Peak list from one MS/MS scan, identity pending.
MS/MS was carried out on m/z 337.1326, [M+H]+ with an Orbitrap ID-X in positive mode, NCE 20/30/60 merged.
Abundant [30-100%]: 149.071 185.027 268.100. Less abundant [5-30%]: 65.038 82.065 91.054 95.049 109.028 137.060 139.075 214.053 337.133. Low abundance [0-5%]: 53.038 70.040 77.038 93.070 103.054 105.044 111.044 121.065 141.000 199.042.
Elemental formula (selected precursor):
C15H21N4O3S+
Give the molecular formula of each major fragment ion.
268.100 C13H18NO3S+; 214.053 C9H12NO3S+; 185.027 C8H9O3S+; 91.054 C7H7+; 82.065 C5H8N+
Do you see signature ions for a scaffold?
77.038 = phenyl
Formula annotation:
C15H20N4O3S
Sum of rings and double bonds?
8
Report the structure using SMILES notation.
CCOc1ccc(S(=O)(=O)N2CCC(n3ccnn3)CC2)cc1
